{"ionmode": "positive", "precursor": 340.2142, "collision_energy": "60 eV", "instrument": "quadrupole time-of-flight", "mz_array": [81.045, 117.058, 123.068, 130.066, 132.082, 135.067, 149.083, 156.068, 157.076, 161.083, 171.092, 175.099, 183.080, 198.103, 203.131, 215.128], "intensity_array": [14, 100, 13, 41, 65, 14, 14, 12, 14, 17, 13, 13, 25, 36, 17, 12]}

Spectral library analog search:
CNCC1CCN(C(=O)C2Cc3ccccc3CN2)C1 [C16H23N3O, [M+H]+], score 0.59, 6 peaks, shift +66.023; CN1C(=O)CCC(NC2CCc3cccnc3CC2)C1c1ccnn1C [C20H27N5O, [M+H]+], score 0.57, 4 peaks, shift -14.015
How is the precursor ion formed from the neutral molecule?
[M+H]+
Formula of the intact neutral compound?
C19H25N5O
Which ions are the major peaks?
198.103 C12H12N3+; 161.083 C8H9N4+; 132.082 C9H10N+; 130.066 C9H8N+; 117.058 C8H7N+
Elucidated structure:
OCC1CCCCN1c1cc(N2CCNc3ccccc3C2)ncn1
What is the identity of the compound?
{1-[6-(2,3,4,5-tetrahydro-1H-1,4-benzodiazepin-4-yl)pyrimidin-4-yl]piperidin-2-yl}methanol
